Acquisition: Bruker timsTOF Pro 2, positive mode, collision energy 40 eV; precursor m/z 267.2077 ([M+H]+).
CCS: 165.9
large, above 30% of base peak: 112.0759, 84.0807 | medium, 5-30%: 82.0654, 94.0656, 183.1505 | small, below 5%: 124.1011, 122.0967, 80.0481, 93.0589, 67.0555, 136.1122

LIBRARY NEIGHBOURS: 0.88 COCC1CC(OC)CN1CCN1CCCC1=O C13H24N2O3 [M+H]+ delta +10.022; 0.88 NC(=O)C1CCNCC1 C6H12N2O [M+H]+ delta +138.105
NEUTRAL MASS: 266.1994
CANDIDATE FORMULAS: C12H27FN2O3 (-0.6 ppm), C8H26N8S (+1.2 ppm), C15H26N2O2 (+3.7 ppm), C10H27ClN6 (+7.0 ppm), C8H23FN8O (+9.5 ppm); 6 CHNOPSFCl formulas within 10 ppm
FORMULA: C15H26N2O2
PRECURSOR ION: C15H27N2O2+
FRAGMENTS: 183.1505 C10H19N2O+; 112.0759 C6H10NO+; 94.0656 C6H8N+; 84.0807 C5H10N+; 82.0654 C5H8N+
SMILES: CC(C)(C)C(=O)N1CCC(C(=O)NCC2CC2)CC1
